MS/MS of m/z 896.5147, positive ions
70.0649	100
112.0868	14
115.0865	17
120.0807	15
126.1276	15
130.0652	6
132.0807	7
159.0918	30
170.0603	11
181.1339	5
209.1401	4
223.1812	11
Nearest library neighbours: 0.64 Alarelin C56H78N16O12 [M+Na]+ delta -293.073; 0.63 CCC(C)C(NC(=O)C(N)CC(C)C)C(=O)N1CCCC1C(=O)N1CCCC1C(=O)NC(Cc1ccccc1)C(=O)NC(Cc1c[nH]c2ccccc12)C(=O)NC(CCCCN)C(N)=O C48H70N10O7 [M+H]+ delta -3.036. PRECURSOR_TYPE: [M+H]+. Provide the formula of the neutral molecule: C47H65N11O7. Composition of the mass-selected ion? C47H66N11O7+. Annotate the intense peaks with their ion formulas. 159.0918 C10H11N2+; 120.0807 C8H10N+; 70.0649 C4H8N+. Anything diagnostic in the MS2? 159.0918 = tryptophan immonium; 130.0652 = indolylmethyl (quinolinium); 120.0807 = phenylalanine immonium; 70.0649 = pyrrolinium (proline/pyrrolidine immonium). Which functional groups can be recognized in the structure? amide, lactam, guanidine, benzene ring, indole, pyrrolidine. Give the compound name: PMX-53. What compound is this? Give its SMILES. CC(=O)NC(Cc1ccccc1)C(=O)NC1CCCNC(=O)C(CCCN=C(N)N)NC(=O)C(Cc2c[nH]c3ccccc23)NC(=O)C(CC2CCCCC2)NC(=O)C2CCCN2C1=O. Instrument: Orbitrap ID-X. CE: NCE 60.
